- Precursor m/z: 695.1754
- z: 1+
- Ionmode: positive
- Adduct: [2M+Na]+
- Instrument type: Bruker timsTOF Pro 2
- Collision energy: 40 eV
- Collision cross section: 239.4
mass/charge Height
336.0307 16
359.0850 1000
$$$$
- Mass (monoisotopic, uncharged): 336.0944
- Empirical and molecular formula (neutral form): C16H17FN2O3S
